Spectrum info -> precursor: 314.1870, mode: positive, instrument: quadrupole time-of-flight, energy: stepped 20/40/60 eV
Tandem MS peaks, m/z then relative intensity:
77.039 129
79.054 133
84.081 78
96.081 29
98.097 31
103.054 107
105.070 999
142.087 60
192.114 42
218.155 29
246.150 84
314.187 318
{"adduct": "[M+H]+", "candidate_formulas": "C18H23N3O2 (+2.2 ppm), C15H27ClF3N (+4.2 ppm), C10H27N5O4S (+4.3 ppm), C14H29ClFNO3 (-7.3 ppm); 25 CHNOPSFCl formulas within 10 ppm", "formula": "C18H23N3O2", "fragments": "246.150 C15H20NO2+, 105.070 C8H9+, 103.054 C8H7+, 79.054 C6H7+, 77.039 C6H5+", "smiles": "c1ccccc1CCOCC(=O)N1CCCC(n2cccn2)C1", "name": "2-(2-phenylethoxy)-1-[3-(1H-pyrazol-1-yl)piperidin-1-yl]ethan-1-one"}
